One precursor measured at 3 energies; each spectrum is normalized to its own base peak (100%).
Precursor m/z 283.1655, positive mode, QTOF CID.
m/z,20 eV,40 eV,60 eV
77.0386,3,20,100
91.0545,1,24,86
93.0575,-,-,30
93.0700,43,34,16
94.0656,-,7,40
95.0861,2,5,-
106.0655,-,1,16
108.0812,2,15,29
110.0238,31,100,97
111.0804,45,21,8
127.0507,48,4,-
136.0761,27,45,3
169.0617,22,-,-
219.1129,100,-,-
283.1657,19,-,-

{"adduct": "[M+H]+", "fragments": "219.1129 C12H15N2O2+, 169.0617 C7H9N2O3+, 136.0761 C8H10NO+, 127.0507 C5H7N2O2+, 111.0804 C7H11O+, 110.0238 C5H4NO2+, 108.0812 C7H10N+, 106.0655 C7H8N+", "formula": "C14H22N2O4", "name": "N-[3-ethoxy-1-(hydroxymethyl)-2,2-dimethylcyclobutyl]-5-methyl-1,2-oxazole-3-carboxamide", "smiles": "CCOC1CC(CO)(NC(=O)c2cc(C)on2)C1(C)C"}
